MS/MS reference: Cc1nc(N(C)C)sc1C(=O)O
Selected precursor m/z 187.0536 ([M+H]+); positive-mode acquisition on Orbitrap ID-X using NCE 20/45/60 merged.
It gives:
#Mass	RA	Ion
187.0535	100	C7H11N2O2S+
144.0112	20	C5H6NO2S+
100.0213	15	C4H6NS+
84.9977	10	C3H3NS+
128.0401	10	C5H8N2S+
126.0244	9	C5H6N2S+
172.0301	9	C6H8N2O2S+
143.0636	8	C6H11N2S+
